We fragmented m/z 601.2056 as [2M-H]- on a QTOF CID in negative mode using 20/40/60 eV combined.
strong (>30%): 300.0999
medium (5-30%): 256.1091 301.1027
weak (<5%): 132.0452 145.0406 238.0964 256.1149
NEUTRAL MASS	301.1063
FORMULA	C15H15N3O4
FRAGMENTS	300.0999 C15H14N3O4-; 256.1091 C14H14N3O2-
SMILES	O=C(O)C1CCCCN1C(=O)c1n[nH]c(=O)c2ccccc12
